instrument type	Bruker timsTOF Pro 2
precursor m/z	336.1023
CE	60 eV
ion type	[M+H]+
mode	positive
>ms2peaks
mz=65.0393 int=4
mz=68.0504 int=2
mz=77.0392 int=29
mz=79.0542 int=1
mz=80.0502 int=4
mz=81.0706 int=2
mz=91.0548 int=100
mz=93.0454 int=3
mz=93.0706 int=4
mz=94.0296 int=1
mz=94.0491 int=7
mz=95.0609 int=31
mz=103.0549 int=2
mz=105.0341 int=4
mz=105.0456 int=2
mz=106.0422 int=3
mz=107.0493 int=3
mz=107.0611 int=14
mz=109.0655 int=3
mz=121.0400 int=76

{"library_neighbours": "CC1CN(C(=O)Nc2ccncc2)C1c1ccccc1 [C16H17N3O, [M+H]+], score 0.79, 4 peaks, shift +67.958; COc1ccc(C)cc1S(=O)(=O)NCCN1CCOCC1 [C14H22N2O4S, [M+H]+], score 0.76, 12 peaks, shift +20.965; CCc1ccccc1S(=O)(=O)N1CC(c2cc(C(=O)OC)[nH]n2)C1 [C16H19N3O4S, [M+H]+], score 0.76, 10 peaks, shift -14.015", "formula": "C15H17N3O4S", "groups": "amide, methoxy, sulfonamide, benzene ring, pyridine", "smiles": "c1(OC)ccc(C)cc1S(=O)(=O)NCC(=O)Nc1cccnc1"}
